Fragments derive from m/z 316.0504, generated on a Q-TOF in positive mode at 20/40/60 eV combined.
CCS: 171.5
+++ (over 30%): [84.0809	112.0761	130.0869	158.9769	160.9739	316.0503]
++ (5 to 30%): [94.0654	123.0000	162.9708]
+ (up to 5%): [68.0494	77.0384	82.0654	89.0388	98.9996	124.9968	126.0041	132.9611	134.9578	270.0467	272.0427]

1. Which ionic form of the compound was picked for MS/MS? [M+H]+
2. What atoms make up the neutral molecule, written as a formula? C14H15Cl2NO3
3. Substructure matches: carboxylic acid, amide, benzene ring, piperidine, aryl chloride
4. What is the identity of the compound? 1-[2-(3,4-dichlorophenyl)acetyl]piperidine-4-carboxylic acid
5. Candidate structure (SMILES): O=C(O)C1CCN(C(=O)Cc2ccc(Cl)c(Cl)c2)CC1
